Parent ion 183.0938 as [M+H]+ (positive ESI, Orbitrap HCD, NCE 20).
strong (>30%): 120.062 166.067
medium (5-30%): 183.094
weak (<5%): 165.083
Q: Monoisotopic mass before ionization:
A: 182.0867
Q: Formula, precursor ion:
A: C6H13F2N2O2+
Q: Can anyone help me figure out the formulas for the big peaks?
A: 166.067 C6H10F2NO2+, 165.083 C6H11F2N2O+, 120.062 C5H8F2N+
Q: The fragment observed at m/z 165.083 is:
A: C6H11F2N2O+
Q: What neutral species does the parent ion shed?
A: H3N (ammonia) to 166.067, H2O (water) to 165.083
Q: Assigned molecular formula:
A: C6H12F2N2O2
Q: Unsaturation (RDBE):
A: 1
Q: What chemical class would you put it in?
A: Carboxylic acids and derivatives / Amino acids, peptides, and analogues
Q: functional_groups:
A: carboxylic acid, primary amine
Q: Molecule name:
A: Eflornithine
Q: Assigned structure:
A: NCCCC(N)(C(=O)O)C(F)F
